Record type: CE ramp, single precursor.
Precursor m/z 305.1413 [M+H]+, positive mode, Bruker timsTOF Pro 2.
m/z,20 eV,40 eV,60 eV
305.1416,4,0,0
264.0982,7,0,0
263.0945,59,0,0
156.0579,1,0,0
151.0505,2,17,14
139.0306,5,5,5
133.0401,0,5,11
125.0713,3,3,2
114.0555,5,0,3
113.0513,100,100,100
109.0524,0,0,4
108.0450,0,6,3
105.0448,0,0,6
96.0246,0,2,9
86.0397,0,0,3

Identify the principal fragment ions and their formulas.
263.0945 C12H12FN4O2+, 151.0505 C7H7N2O2+, 133.0401 C7H5N2O+, 113.0513 C5H6FN2+
Give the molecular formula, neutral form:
C15H17FN4O2
Candidate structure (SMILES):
CC(C)Oc1ccc(CNC(=O)Nc2ccncc2F)cn1
